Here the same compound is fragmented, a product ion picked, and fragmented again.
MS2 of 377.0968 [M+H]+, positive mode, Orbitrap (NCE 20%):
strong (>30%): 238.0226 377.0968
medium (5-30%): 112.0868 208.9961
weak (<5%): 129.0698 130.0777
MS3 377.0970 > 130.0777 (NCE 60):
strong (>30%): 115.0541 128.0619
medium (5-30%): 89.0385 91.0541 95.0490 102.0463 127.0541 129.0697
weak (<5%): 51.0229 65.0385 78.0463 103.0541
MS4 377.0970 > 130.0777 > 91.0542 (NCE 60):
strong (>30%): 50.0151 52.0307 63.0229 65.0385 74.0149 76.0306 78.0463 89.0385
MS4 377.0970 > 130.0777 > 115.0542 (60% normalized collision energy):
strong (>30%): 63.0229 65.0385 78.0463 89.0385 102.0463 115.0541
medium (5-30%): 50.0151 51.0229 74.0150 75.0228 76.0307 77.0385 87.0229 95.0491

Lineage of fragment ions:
C17H22BrN4O+ -(C7H12BrN4O)-> C10H10+ -(C3H3)-> C7H7+
C17H22BrN4O+ -(C7H12BrN4O)-> C10H10+ -(CH3)-> C9H7+
FORMULA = C17H21BrN4O
SMILES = Cc1n[nH]c(C)c1NC(=O)CN1CCCC1c1cccc(Br)c1
NAME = 2-[2-(3-bromophenyl)pyrrolidin-1-yl]-N-(3,5-dimethyl-1H-pyrazol-4-yl)acetamide
